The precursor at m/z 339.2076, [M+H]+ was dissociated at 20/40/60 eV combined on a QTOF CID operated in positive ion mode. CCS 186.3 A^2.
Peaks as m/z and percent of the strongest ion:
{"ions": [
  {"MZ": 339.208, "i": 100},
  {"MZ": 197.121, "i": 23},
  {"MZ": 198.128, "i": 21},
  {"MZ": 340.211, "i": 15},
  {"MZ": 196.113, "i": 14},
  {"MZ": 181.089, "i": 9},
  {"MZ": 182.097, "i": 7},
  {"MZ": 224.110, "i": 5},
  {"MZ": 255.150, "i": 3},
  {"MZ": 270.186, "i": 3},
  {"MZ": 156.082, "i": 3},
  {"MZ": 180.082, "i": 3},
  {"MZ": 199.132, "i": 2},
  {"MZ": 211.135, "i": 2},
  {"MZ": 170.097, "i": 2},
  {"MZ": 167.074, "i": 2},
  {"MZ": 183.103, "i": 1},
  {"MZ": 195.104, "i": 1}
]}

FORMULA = C21H26N2O2
SMILES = Cc1cc(C)c2nc(C3CC3)cc(C(=O)N(C)CC3CCCO3)c2c1
